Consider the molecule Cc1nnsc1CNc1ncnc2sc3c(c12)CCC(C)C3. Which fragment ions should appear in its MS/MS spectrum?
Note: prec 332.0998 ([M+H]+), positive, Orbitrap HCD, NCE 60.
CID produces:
44.9794 16
58.0651 15
58.9950 4
85.0105 100
102.0371 24
112.0215 12
149.0419 6
156.9887 10
161.0167 10 C8H5N2S+
167.9936 30
176.0529 5
178.0433 17 C8H8N3S+
180.9888 9
193.0140 5
195.0044 59
203.0636 17 C11H11N2S+
210.0405 11
220.0904 29 C11H14N3S+
237.0515 27
270.1059 7
